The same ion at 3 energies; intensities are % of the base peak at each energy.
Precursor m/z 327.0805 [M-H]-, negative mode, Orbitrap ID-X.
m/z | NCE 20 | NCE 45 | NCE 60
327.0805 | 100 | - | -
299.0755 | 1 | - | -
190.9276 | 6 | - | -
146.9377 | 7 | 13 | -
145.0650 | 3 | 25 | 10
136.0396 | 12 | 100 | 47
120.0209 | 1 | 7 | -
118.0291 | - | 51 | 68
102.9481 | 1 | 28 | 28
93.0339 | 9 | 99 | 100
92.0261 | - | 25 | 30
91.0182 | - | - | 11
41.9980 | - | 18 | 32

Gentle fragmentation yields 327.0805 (C17H15N2O3S-) as the main ion, while stronger fragmentation makes 93.0339 (C6H5O-) the main ion.
Note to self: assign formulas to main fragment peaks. 145.0650 C10H9O-; 136.0396 C7H6NO2-; 118.0291 C7H4NO-; 93.0339 C6H5O-; 92.0261 C6H4O-; 91.0182 C6H3O-; 41.9980 CNO-
Give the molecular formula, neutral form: C17H16N2O3S
Molecular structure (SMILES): O=C(NN=Cc1cccc(OC2CSC2)c1)c1ccccc1O
